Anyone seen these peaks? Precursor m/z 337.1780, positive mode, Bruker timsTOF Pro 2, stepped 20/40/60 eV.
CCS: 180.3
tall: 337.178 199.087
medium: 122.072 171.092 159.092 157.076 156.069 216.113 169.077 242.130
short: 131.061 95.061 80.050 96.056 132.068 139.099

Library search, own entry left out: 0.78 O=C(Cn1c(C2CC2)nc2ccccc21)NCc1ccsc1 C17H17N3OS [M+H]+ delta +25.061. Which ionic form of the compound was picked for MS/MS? [M+H]+. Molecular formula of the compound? C18H20N6O. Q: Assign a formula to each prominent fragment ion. 199.087 C12H11N2O+, 171.092 C11H11N2+, 122.072 C6H8N3+. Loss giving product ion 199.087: C6H10N4. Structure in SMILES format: O=C(Cn1c(C2CC2)nc2ccccc21)NCCNc1ncccn1.
